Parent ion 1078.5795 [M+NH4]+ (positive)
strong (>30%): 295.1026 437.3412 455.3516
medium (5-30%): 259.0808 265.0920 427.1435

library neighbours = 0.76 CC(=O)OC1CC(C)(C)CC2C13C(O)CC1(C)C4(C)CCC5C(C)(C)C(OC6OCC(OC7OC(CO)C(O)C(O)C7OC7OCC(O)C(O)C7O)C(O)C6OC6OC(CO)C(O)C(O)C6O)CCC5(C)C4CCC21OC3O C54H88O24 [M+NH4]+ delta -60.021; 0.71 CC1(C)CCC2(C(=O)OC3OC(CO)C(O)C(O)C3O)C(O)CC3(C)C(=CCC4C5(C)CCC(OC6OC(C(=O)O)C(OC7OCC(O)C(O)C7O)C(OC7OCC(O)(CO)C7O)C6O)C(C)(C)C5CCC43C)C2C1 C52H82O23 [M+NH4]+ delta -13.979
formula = C52H84O22
precursor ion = C52H88NO22+
class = Prenol lipids
np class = Terpenoids; Triterpenoids; Oleanane triterpenoids
groups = aldehyde; alcohol; glycoside
smiles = CC1(C=O)CCC23COC4(CCC5C6(C)CCC(OC7OCC(OC8OC(CO)C(O)C(O)C8OC8OCC(O)C(O)C8O)C(O)C7OC7OC(CO)C(O)C(O)C7O)C(C)(C)C6CCC5(C)C4(C)CC2O)C3C1
name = Ardisiacrispin A
main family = Primulaceae
instrument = Orbitrap ID-X
collision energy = NCE 15%
